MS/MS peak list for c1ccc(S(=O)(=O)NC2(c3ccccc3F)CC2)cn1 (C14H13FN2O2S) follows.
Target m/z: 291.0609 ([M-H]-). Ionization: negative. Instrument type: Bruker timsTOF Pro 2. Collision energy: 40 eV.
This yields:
# peak_mz | Rel. Int. (%)
75.0239 | 7
78.0353 | 95
94.0283 | 2
95.0306 | 27
102.0343 | 13
104.0500 | 5
120.0236 | 9
141.9961 | 100
225.0837 | 2
CCS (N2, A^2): 158.4
